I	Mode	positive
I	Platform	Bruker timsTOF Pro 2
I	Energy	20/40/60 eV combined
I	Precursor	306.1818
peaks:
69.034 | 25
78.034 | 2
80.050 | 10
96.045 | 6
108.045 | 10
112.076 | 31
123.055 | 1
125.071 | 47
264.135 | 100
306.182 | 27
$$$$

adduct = [M+H]+
formula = C16H23N3O3
smiles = CCCOc1cc(CNC(=O)C2CC(C)CC(=O)N2)ccn1
